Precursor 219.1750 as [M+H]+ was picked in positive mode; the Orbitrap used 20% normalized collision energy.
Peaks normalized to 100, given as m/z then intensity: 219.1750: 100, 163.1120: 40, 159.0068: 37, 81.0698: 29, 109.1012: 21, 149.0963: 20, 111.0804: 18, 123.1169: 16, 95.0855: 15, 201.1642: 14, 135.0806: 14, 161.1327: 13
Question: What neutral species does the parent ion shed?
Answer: H2O (water) to 201.1642
Question: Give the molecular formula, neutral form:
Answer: C15H22O
Question: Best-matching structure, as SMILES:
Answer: C=C(C)C1CCC2=CC(=O)CC(C)C2(C)C1
Question: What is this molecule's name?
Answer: Nootkatone
